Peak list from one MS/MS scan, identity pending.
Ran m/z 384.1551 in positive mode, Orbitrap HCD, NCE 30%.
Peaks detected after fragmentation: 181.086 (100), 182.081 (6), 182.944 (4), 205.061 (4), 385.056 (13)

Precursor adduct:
[M+H]+
Formula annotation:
C20H21N3O5
Propose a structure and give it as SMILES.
COc1cc(CNC(=O)c2nn(C)c(=O)c3ccccc23)cc(OC)c1OC
